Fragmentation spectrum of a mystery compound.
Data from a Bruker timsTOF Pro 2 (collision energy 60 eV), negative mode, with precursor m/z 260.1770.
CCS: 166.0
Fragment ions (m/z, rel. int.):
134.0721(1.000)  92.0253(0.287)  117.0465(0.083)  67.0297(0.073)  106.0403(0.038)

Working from [M-H]-: M = 260.1770 + 1.0073 = 261.1843 Da.
Got 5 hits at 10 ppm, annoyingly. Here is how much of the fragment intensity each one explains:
C15H23N3O +0.6 ppm, 100%
C12H24FN3O2 -3.7 ppm, 11%
C13H28NO2P -5.7 ppm, 93%
C14H28ClNO -6.4 ppm, 25%
Annotation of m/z 106.0403 as C5H4N3- requires C15H23N3O; C13H28NO2P cannot supply it.
Final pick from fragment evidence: C15H23N3O, at +0.6 ppm, RDBE 6.
Peak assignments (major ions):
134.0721 C7H8N3-, loss of C8H14O
117.0465 C7H5N2-, loss of C8H17NO
106.0403 C5H4N3-, loss of C10H18O
92.0253 C4H2N3-, loss of C11H20O
Which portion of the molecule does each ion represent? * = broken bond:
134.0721 *Nc1ccnc(C2CC2)n1
117.0465 *c1ccnc(C2CC2)n1
92.0253 *Nc1ccnc(*)n1
Pretty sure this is OCC1CCCCCC1Nc1ccnc(C2CC2)n1 - formula checks out as C15H23N3O.
